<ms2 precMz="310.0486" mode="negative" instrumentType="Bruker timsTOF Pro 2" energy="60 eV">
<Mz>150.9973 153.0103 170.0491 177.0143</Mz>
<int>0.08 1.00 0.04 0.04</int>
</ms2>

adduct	[M-H]-
formula	C14H14ClNO5
smiles	O=C(O)C1COCCN1C(=O)C1Cc2cc(Cl)ccc2O1
name	4-(5-chloro-2,3-dihydro-1-benzofuran-2-carbonyl)morpholine-3-carboxylic acid
